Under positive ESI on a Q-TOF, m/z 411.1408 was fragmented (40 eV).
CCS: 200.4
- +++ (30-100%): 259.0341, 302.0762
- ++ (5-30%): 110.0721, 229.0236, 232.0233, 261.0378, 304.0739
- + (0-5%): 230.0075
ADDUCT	[M+H]+
FORMULA	C20H19FN6OS
SMILES	CN(Cc1nc2cc(-c3ccc(F)cc3)sc2c(=O)[nH]1)Cc1nnc2n1CCC2
